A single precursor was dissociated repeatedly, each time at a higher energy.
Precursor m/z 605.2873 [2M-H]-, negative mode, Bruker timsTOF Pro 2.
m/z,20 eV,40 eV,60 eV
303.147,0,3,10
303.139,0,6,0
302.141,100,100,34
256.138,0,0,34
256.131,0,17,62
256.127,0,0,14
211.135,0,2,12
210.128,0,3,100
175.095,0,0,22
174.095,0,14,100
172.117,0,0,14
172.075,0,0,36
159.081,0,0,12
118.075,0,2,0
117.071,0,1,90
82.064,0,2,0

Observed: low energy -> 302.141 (C17H20NO4-) base peak; high energy -> 210.128 (C15H16N-) base peak.
{"fragments": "302.141 C17H20NO4-; 256.131 C16H18NO2-; 210.128 C15H16N-; 172.075 C11H10NO-; 159.081 C11H11O-; 117.071 C9H9-", "formula": "C17H21NO4", "name": "2-[1-(2,3-dihydro-1H-inden-5-yl)-N-(oxan-4-yl)formamido]acetic acid", "smiles": "O=C(O)CN(C(=O)c1ccc2c(c1)CCC2)C1CCOCC1"}
